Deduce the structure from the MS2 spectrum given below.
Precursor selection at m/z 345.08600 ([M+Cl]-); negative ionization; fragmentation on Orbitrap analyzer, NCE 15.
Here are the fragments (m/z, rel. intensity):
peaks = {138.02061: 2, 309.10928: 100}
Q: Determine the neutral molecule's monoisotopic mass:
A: 310.1165
Q: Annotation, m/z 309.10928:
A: C14H17N2O6-
Q: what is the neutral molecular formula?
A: C14H18N2O6
Q: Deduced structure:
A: CC(C)(CCC(=O)O)NC(=O)COc1ccc([N+](=O)[O-])cc1
